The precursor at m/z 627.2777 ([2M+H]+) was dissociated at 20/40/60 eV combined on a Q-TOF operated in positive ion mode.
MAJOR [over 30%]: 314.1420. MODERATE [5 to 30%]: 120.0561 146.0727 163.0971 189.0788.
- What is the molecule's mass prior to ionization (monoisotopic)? 313.1339
- Empirical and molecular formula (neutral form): C16H16FN5O
- What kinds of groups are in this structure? urea; benzene ring; pyridine; aryl fluoride
- Structure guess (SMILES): CC(NC(=O)NCc1ccc(F)cc1)c1nnc2ccccn12
